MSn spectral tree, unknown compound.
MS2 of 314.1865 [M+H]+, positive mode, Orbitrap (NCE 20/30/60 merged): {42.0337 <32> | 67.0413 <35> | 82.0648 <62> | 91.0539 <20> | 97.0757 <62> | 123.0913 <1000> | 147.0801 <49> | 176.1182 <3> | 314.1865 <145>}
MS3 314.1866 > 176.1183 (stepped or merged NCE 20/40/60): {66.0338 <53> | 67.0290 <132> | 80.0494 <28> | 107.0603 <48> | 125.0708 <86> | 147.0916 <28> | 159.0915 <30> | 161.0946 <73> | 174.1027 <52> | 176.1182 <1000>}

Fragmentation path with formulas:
C18H24N3O2+ -(C8H10O2)-> C10H14N3+
formula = C18H23N3O2
smiles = COc1ccc2c(c1)C(C(=O)NC(C)c1cn(C)nc1C)CC2
